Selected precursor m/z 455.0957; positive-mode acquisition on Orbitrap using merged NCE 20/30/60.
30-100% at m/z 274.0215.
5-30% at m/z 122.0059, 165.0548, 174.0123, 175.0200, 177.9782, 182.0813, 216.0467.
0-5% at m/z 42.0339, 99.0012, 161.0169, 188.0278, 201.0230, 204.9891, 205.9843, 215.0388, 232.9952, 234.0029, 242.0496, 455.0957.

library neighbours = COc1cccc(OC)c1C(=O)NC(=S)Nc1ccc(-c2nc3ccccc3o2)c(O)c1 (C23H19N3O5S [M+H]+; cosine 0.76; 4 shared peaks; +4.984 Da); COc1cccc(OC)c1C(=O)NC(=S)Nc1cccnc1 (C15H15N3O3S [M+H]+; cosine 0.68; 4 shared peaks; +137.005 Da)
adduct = [M+H]+
formula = C20H18N6O3S2
fragments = 274.0215 C11H8N5S2+; 182.0813 C9H12NO3+; 165.0548 C9H9O3+
smiles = COc1cccc(OC)c1C(=O)NC(=S)Nc1cccc(-c2nn3c(C)nnc3s2)c1
